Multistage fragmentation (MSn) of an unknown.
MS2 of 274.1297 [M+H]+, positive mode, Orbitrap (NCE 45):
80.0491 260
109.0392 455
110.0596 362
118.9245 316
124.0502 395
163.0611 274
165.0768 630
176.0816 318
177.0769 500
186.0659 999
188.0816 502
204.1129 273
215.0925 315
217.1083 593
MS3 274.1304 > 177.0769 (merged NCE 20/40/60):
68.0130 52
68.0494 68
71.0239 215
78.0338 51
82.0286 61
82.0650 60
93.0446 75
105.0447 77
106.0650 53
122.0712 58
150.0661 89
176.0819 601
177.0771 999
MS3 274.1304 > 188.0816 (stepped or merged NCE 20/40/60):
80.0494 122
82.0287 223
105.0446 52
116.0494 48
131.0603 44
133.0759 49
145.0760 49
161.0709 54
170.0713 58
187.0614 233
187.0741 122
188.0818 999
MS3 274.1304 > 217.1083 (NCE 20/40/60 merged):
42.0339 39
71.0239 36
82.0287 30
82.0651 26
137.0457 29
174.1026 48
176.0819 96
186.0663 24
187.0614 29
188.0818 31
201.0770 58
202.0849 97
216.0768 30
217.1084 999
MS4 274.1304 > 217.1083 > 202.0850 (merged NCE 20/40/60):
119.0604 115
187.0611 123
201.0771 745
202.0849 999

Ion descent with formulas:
C13H16N5O2+ -(C5H7NO)-> C8H9N4O+
C13H16N5O2+ -(C3H6N2O)-> C10H10N3O+
C13H16N5O2+ -(C2H3NO)-> C11H13N4O+ -(CH3)-> C10H10N4O+
Top-ranked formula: C13H15N5O2
Give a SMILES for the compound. n1cnc2onc(C)c2c1N1CCC2(CNC(=O)C2)C1
